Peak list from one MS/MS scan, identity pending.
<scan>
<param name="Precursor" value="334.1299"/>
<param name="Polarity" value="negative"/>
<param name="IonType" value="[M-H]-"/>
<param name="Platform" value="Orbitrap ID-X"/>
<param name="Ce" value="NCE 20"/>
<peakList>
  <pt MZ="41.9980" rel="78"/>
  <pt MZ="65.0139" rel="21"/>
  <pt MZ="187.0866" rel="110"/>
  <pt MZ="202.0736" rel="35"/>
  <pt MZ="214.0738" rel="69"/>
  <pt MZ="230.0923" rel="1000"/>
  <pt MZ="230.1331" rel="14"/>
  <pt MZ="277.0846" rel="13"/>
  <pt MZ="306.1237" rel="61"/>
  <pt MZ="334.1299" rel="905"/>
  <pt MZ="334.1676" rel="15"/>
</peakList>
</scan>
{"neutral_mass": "335.1382", "precursor_ion": "C18H16N5O2-", "fragments": "230.0923 C12H12N3O2-; 187.0866 C11H11N2O-; 41.9980 CNO-", "diagnostic_ions": "41.9980 = cyanate", "formula": "C18H17N5O2", "rdbe": "13", "groups": "amide; benzene ring; pyridine; pyrazole", "smiles": "CCOc1cccc(-c2cc(C(=O)NN=Cc3cccnc3)[nH]n2)c1"}
